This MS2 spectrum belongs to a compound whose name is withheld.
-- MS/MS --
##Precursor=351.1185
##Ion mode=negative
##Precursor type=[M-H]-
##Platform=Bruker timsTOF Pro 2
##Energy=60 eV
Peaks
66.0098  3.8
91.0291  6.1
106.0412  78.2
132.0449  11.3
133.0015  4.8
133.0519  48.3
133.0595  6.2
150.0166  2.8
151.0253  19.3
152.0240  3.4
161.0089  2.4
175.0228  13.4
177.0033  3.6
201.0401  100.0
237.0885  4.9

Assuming [M-H]-, subtracting the adduct gives 351.1185 + 1.0073 = 352.1258 Da for the neutral.
Of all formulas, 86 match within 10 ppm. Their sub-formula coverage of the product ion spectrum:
C15H15F3N6O -0.5 ppm, 100%
C10H21N6O6P -0.7 ppm, 100%
C11H22FN6O2PS +3.2 ppm, 99%
C16H20N2O7 -3.6 ppm, 98%
C12H16N8O5 +4.0 ppm, 100%
C15H15F3N6O or C12H16N8O5? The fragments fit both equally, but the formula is C15H15F3N6O (-0.5 ppm, RDBE 10).
Top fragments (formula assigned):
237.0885 C12H9N6-, loss of C3H5F3O
201.0401 C7H4F3N4-, loss of C8H10N2O
133.0519 C6H5N4-, loss of C9H9F3N2O
132.0449 C8H6NO-, loss of C7H8F3N5
Matched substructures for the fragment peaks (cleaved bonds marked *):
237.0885 *c1nc2nc(C)cc(N(*)Cc3cccnc3)n2n1
201.0401 *c1cc(C)nc2nc(C(F)(F)F)nn12
133.0519 *c1nc2nc(C)cc(*)n2n1
These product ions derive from Cc1cc(N(CCO)Cc2cccnc2)n2nc(C(F)(F)F)nc2n1, molecular formula C15H15F3N6O.
